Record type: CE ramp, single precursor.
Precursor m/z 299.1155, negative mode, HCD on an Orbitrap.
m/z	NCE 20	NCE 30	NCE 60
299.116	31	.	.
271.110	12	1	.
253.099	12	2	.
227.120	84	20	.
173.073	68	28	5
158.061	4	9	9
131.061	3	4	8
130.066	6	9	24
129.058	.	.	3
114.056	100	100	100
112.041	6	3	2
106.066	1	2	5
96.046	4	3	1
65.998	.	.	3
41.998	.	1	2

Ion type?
[M-H]-
Major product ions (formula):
114.056 C5H8NO2-
What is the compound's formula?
C15H16N4O3
Compound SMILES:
c1cc(C)cc(-n2cc(C(=O)N3CCC(C(=O)O)C3)nn2)c1
